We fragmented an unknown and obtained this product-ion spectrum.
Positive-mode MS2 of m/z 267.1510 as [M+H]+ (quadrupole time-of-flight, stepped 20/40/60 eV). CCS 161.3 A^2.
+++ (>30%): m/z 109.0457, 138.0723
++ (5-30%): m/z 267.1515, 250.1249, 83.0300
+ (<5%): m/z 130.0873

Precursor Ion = C14H20FN2O2+
Formula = C14H19FN2O2
Rdbe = 6
Groups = amide; secondary amine; benzene ring; aryl fluoride
Smiles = NC(=O)C1(CNCc2cccc(F)c2)CCOCC1
